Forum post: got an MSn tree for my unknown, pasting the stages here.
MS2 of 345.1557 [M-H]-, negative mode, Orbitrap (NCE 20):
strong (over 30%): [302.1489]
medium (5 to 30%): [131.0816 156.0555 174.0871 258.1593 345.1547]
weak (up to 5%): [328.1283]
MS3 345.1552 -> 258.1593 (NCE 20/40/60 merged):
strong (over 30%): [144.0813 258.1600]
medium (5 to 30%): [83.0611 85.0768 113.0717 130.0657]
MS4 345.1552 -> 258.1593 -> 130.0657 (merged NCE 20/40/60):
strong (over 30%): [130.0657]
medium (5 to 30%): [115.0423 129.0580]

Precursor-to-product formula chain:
C17H21N4O4- -(C2HNO3)-> C15H20N3O- -(C6H12N2O)-> C9H8N-
Formula: C17H22N4O4
Class: Carboxylic acids and derivatives / Amino acids, peptides, and analogues
Smiles: Cc1cccc2c1ccn2CC(=O)NC(CCCNC(N)=O)C(=O)O
